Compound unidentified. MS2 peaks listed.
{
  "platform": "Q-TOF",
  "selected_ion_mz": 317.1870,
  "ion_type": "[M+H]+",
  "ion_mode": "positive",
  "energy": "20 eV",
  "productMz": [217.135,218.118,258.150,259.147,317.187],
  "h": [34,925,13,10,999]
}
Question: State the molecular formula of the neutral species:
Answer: C18H24N2O3
Question: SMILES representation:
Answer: CC(C)(C)C(=O)NCc1ccc(C(=O)N2C3COCC2C3)cc1
